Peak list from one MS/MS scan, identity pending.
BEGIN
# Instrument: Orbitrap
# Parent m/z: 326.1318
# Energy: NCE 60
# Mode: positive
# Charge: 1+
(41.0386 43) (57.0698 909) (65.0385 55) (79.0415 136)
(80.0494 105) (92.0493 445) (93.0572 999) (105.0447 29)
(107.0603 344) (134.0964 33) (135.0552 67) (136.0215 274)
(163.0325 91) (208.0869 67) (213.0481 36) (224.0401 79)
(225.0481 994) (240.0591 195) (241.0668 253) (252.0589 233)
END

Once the [M+H]+ adduct is accounted for, M = 326.1318 - 1.0073 = 325.1245 Da.
Elemental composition C18H19N3OS (-1.1 ppm, RDBE 11), picked from 23 formulas within 5 ppm.
Working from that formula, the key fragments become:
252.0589 C14H10N3S+, loss of C4H10O
240.0591 C13H10N3S+, loss of C5H10O
225.0481 C13H9N2S+, loss of C5H11NO
136.0215 C7H6NS+, loss of C11H14N2O
107.0603 C6H7N2+, loss of C12H13NOS
93.0572 C6H7N+, loss of C12H13N2OS
92.0493 C6H6N+, loss of C12H14N2OS
79.0415 C5H5N+, loss of C13H15N2OS
57.0698 C4H9+, loss of C14H11N3OS; butyl cation
Portions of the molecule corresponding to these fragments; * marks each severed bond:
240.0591 *N(Cc1ccccn1)c1nc2ccccc2s1
136.0215 *c1nc2ccccc2s1
107.0603 *N(*)Cc1ccccn1
93.0572 *Cc1ccccn1
Record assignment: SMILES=CC(C)(C)C(=O)N(Cc1ccccn1)c1nc2ccccc2s1; formula=C18H19N3OS
